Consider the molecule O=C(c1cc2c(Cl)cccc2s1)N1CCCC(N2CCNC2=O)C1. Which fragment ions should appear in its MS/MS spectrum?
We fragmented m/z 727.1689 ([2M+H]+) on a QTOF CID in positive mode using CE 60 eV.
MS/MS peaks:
|mz|RelativeIntensity|label|
|---|---|---|
|152.1189|179|C8H14N3+|
|194.9668|999|C9H4ClOS+|
|196.1085|528|C9H14N3O2+|
Collision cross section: 252.9
